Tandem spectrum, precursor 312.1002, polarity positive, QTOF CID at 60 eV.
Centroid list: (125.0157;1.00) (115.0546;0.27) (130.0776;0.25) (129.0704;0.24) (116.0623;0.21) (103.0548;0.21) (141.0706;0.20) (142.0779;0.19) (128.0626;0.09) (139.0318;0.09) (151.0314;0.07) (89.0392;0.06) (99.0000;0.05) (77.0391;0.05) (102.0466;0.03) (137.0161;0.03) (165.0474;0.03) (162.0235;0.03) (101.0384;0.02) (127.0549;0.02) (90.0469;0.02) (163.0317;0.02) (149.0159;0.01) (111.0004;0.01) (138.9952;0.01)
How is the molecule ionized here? [M+H]+. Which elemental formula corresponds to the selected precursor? C15H19ClNO4+. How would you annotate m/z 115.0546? C9H7+. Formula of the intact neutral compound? C15H18ClNO4. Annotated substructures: carboxylic acid, amide, benzene ring, aryl chloride. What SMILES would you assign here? CC(NC(=O)C1(c2ccccc2Cl)CCOCC1)C(=O)O.
